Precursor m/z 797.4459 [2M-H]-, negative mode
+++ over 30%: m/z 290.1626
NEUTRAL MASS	399.2270
FORMULA	C21H29N5O3
SMILES	CC(C)CC(=O)N1CCC(c2n[nH]c(CNC(=O)OCc3ccccc3)n2)CC1
INSTRUMENT	Bruker timsTOF Pro 2
COLLISION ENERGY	40 eV
CCS	288.3
